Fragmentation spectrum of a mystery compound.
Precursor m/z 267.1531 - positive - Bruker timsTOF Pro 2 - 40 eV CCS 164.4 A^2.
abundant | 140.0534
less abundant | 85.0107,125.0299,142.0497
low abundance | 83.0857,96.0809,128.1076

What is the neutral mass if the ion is [M+H]+? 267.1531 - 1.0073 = 266.1458 Da.
Formula: C14H22N2OS, +2.0 ppm, RDBE 5 (one of 14 candidates at 10 ppm).
Going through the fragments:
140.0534 C7H10NS+, loss of C7H13NO
125.0299 C6H7NS+, loss of C8H16NO
83.0857 C6H11+, loss of C8H12N2OS
Identified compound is 2-cyclopentyl-N-[1-(2-ethyl-1,3-thiazol-4-yl)ethyl]acetamide; C14H22N2OS; CCc1nc(C(C)NC(=O)CC2CCCC2)cs1
